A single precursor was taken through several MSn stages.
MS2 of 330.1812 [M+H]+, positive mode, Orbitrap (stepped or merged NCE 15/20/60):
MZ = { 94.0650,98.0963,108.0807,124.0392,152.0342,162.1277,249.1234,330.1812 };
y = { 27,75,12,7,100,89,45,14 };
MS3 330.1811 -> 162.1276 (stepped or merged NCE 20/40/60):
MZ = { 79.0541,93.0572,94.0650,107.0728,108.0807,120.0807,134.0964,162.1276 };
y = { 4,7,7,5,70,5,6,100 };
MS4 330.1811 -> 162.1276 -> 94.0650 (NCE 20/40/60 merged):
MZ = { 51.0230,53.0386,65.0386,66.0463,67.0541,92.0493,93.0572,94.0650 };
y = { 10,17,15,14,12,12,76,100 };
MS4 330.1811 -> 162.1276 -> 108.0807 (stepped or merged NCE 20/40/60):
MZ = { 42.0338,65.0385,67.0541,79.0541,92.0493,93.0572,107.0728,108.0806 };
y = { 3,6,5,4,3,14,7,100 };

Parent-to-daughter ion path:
C18H24N3O3+ -(C7H8N2O3)-> C11H16N+ -(C5H8)-> C6H8N+
C18H24N3O3+ -(C7H8N2O3)-> C11H16N+ -(C4H6)-> C7H10N+
FORMULA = C18H23N3O3
SMILES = COc1cc(=O)[nH]cc1C(=O)N1CCCCCC1c1cccn1C
